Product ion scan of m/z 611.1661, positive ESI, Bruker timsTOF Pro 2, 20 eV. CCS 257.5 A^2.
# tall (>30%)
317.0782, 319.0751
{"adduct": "[2M+Na]+", "formula": "C13H15ClN4O2"}
